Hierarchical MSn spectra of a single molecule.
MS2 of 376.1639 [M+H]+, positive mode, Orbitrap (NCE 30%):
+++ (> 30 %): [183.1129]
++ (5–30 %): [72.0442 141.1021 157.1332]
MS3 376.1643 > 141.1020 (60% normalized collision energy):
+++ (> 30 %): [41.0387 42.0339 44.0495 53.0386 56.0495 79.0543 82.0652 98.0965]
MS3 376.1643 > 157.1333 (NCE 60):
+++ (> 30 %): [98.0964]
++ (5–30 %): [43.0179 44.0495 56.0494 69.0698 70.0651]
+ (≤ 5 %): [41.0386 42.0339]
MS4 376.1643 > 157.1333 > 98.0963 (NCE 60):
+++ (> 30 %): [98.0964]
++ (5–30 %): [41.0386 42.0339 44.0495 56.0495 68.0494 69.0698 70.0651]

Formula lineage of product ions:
C17H22F4N3O2+ -(C10H9F4NO)-> C7H13N2O+
C17H22F4N3O2+ -(C9H5F4NO)-> C8H17N2O+ -(C2H5NO)-> C6H12N+
FORMULA	C17H21F4N3O2
SMILES	c1c(F)ccc(CNC(=O)N2CCC(CNC(C)=O)CC2)c1C(F)(F)F
